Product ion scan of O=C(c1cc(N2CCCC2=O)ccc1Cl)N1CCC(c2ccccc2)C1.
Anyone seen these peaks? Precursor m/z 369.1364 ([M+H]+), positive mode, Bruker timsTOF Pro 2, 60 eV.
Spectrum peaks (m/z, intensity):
S, >30% at m/z 91.0545,166.0064,194.0378,222.0326.
M, 5-30% at m/z 115.0548,116.0606,117.0579,130.0660,131.0734,138.0113.
